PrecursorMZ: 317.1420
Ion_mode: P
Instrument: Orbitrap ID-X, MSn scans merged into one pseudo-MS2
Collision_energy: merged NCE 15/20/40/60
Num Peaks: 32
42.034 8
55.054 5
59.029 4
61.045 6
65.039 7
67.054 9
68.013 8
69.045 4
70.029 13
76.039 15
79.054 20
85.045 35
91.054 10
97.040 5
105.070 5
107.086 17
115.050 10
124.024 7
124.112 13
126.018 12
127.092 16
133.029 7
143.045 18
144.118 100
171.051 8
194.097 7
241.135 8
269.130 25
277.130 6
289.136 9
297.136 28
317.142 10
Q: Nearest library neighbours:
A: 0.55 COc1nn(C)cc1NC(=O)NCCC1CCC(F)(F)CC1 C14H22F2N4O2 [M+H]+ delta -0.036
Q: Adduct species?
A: [M+H]+
Q: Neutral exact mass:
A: 316.1347
Q: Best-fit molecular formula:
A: C13H18F2N4O3
Q: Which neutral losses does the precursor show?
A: FH (hydrogen fluoride) to 297.136
Q: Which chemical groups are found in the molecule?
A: carboxylic acid, amide
Q: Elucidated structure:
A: CC(NC(=O)c1cn(CC(=O)O)nn1)C1CCC(F)(F)CC1
